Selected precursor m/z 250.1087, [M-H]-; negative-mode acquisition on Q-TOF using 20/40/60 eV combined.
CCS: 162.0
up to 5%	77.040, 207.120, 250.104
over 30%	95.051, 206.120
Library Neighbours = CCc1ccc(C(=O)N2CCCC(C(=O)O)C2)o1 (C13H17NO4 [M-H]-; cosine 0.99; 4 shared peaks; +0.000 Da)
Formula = C13H17NO4
Precursor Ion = C13H16NO4-
Fragments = 206.120 C12H16NO2-; 95.051 C6H7O-
Groups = carboxylic acid; amide; pyrrolidine; furan
Smiles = Cc1cc(C)c(C(=O)N2CCCC2CC(=O)O)o1
